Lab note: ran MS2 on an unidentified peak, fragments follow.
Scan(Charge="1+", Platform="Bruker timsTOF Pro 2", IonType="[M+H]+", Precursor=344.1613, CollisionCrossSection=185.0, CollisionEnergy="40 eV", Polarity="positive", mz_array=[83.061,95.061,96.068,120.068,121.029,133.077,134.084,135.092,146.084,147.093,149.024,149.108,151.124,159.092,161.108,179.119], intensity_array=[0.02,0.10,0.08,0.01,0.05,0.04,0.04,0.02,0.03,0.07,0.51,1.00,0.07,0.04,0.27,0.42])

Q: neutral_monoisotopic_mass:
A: 343.1532
Q: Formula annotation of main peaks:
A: 179.119 C10H15N2O+; 161.108 C10H13N2+; 151.124 C9H15N2+; 149.108 C9H13N2+; 149.024 C8H5O3+; 147.093 C9H11N2+; 96.068 C5H8N2+; 95.061 C5H7N2+
Q: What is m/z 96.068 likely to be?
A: C5H8N2+
Q: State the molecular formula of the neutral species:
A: C18H21N3O4
Q: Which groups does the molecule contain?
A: amide; benzene ring; imidazole
Q: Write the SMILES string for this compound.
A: Cn1ccnc1C(NC(=O)c1ccc2c(c1)OCO2)C1CCOCC1
